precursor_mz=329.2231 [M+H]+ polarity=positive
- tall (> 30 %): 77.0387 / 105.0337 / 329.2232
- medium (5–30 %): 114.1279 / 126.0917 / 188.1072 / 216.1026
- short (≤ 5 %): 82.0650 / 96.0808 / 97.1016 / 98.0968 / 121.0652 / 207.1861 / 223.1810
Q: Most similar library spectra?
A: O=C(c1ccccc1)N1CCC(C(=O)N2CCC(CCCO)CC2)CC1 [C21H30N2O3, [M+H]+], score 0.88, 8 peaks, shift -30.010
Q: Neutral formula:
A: C20H28N2O2
Q: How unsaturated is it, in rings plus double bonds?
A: 8
Q: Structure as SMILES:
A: CCC1CC(C)CN1C(=O)C1CCN(C(=O)c2ccccc2)CC1
Q: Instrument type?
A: Bruker timsTOF Pro 2
Q: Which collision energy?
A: stepped 20/40/60 eV
Q: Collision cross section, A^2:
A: 181.3
